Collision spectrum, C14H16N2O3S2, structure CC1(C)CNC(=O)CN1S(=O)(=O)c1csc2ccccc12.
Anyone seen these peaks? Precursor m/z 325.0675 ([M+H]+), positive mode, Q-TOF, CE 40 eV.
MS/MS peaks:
>30%	133.0110 [C8H5S+] / 149.0063 / 127.0871 [C6H11N2O+] / 196.9729 [C8H5O2S2+]
5-30%	72.0814 [C4H10N+] / 89.0387 / 82.0657 [C5H8N+] / 84.0811 [C5H10N+]
Collision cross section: 172.6
